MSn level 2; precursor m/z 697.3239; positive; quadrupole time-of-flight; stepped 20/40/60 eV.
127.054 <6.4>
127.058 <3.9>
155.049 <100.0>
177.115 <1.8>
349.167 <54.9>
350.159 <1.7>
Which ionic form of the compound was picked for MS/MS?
[2M+H]+
Which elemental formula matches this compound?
C20H20N4O2
Major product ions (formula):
349.167 C20H21N4O2+, 155.049 C11H7O+, 127.054 C10H7+
Best-matching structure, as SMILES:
O=C(Nc1cn[nH]c1)C1CCN(C(=O)c2cccc3ccccc23)CC1
